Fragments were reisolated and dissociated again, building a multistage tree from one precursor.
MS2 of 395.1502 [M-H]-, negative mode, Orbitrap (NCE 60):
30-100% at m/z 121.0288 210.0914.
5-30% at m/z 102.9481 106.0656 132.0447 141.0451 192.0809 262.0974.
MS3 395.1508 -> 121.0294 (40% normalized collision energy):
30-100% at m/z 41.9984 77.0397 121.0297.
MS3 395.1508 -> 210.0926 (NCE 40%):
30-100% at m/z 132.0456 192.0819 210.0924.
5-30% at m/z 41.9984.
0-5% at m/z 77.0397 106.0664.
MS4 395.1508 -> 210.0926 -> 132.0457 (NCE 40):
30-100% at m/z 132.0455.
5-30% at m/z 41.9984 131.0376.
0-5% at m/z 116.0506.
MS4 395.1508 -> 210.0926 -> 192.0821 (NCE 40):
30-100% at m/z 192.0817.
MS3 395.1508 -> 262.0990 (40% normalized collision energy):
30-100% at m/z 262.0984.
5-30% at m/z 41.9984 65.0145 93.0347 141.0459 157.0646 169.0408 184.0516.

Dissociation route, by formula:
C24H19N4O2- -(C8H7NO)-> C16H12N3O-
Which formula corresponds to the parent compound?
C24H20N4O2
Candidate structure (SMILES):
Cc1ccccc1NC(=O)c1cnn(-c2ccccc2)c1NC(=O)c1ccccc1
